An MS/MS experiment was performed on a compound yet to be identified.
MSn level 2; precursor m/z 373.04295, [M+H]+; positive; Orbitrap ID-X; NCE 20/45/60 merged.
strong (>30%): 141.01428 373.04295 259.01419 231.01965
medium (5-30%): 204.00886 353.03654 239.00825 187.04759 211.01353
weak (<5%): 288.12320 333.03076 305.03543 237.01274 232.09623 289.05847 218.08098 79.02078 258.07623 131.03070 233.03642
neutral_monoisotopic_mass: 372.0356. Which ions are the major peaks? 353.03654 C16H9F4N2OS+, 259.01419 C10H6F3N2OS+, 239.00825 C10H5F2N2OS+, 231.01965 C9H6F3N2S+, 141.01428 C7H3F2O+. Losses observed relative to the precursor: FH (hydrogen fluoride) to 353.03654. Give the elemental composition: C16H9F5N2OS. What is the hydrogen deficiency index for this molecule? 11. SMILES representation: Cc1cc(C(F)(F)F)nc2sc(C(=O)c3ccc(F)cc3F)c(N)c12.
